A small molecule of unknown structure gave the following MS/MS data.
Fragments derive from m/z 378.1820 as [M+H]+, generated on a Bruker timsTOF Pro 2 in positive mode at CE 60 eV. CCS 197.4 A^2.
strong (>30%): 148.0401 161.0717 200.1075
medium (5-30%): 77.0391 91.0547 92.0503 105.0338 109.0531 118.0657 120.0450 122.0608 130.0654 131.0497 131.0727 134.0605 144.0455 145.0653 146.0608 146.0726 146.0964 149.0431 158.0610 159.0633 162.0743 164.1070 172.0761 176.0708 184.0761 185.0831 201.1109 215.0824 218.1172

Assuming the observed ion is [M+H]+, M is 378.1820 - 1.0073 = 377.1747 Da.
Mass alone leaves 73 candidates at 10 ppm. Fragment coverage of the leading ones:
C15H23N9OS +0.3 ppm, 98%
C22H23N3O3 +2.1 ppm, 97%
C16H24N7O2P +4.8 ppm, 99%
Fragment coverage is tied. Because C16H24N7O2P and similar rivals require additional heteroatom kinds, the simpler C22H23N3O3 is chosen (+2.1 ppm; RDBE 13).
Interpretation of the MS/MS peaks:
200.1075 C13H14NO+, loss of C9H10N2O2
161.0717 C9H9N2O+, loss of C13H15NO2
158.0610 C10H8NO+, loss of C12H16N2O2
148.0401 C8H6NO2+, loss of C14H18N2O
131.0497 C9H7O+, loss of C13H17N3O2
Best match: Cc1cccc2c(=O)n(CCC(=O)Nc3cccc4c3OC(C)(C)C4)cnc12 [C22H23N3O3]
